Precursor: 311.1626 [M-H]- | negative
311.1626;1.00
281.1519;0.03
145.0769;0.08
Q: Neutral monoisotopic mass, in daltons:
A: 312.1699
Q: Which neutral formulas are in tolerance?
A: C16H20N6O (+0.1 ppm), C8H22ClFN10 (-0.9 ppm), C15H30ClFOS (+2.8 ppm); 15 CHNOPSFCl formulas within 5 ppm
Q: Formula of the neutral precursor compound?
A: C16H20N6O
Q: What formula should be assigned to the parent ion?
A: C16H19N6O-
Q: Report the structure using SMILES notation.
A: Cc1cc(C)cc(Nc2nc(NCCO)c3cnn(C)c3n2)c1
Q: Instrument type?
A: Orbitrap ID-X
Q: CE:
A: NCE 20%
